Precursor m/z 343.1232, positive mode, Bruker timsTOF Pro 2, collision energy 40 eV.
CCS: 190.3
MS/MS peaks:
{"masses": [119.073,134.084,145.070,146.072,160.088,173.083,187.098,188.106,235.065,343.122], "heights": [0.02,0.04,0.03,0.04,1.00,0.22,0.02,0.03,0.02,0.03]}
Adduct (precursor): [M+H]+
Molecular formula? C17H18N4O2S
Which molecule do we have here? 1-phenyl-N-{1-[4-(1H-1,2,4-triazol-1-yl)phenyl]ethyl}methanesulfonamide
Structure, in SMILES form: CC(NS(=O)(=O)Cc1ccccc1)c1ccc(-n2cncn2)cc1
